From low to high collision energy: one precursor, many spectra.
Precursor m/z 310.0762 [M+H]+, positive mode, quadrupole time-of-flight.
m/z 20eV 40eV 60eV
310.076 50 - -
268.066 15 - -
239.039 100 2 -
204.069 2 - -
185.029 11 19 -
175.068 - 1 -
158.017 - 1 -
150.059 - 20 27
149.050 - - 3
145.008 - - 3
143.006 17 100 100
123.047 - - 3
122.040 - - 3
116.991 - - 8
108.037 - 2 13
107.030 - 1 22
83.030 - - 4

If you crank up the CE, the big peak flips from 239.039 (C11H9ClFN2O+) to 143.006 (C7H5ClF+).
Formula: C14H13ClFN3O2
Smiles: CC(=O)N1CC(c2nc(Cc3cccc(Cl)c3F)no2)C1
